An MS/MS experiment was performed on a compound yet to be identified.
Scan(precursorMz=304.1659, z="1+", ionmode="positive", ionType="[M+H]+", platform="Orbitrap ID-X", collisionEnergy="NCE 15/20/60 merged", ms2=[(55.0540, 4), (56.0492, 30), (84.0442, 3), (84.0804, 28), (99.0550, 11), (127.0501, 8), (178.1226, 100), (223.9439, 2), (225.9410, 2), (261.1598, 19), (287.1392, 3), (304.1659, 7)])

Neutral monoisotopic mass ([M+H]+): 304.1659 - 1.0073 = 303.1586 Da
There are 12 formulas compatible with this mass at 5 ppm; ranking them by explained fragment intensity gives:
C16H21N3O3 +1.1 ppm, 98%
C13H22FN3O4 -2.7 ppm, 88%
C10H22N7O2P +4.5 ppm, 88%
C11H22ClN7O +3.9 ppm, 84%
Top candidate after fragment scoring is C16H21N3O3 at +1.1 ppm with RDBE 8.
Given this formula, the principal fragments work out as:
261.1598 C15H21N2O2+, loss of isocyanic acid (CHNO)
178.1226 C11H16NO+, loss of C5H6N2O2
127.0501 C5H7N2O2+, loss of C11H15NO
99.0550 C4H7N2O+, loss of C12H15NO2
84.0804 C5H10N+, loss of C11H12N2O3; tetrahydropyridinium (piperidine type)
56.0492 C3H6N+, loss of C13H16N2O3
55.0540 C4H7+, loss of C12H15N3O3
Explained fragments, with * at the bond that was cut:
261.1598 *NC1(C(=O)N2CCC(c3ccc(O)cc3)CC2)CC1
178.1226 *N1CCC(c2ccc(O)cc2)CC1
127.0501 *C(=O)C1(NC(N)=O)CC1
99.0550 *C1(NC(N)=O)CC1
Note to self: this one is NC(=O)NC1(C(=O)N2CCC(c3ccc(O)cc3)CC2)CC1, C16H21N3O3.
